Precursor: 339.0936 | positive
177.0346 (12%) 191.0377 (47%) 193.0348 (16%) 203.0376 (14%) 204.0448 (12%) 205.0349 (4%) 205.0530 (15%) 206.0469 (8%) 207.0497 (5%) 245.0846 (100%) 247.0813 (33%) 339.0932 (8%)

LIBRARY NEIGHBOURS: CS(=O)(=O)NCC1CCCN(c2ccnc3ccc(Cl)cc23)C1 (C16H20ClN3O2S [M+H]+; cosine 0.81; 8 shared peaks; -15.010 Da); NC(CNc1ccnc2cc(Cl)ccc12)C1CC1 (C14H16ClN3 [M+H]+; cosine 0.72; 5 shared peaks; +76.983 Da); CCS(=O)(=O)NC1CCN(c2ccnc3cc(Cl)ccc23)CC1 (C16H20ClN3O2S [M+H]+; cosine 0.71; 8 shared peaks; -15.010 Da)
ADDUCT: [M+H]+
CANDIDATE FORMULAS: C16H19ClN2O2S (+2.2 ppm), C18H20Cl2O2 (+6.8 ppm), C13H14F4N2O4 (-7.8 ppm), C11H21F3O4S2 (+8.8 ppm), C13H20ClF5S (-9.2 ppm); 103 CHNOPSFCl formulas within 10 ppm
FORMULA: C16H19ClN2O2S
FRAGMENTS: 245.0846 C14H14ClN2+; 205.0530 C11H10ClN2+; 203.0376 C11H8ClN2+; 191.0377 C10H8ClN2+
SMILES: CCS(=O)(=O)C1CCN(c2ccnc3ccc(Cl)cc23)CC1
INSTRUMENT: Bruker timsTOF Pro 2
COLLISION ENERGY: 40 eV
CCS: 174.4
